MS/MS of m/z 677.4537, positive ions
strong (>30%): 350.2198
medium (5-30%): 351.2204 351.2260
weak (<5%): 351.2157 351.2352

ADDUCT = [2M+Na]+
FORMULA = C20H29N3O
INSTRUMENT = Bruker timsTOF Pro 2
COLLISION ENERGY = stepped 20/40/60 eV
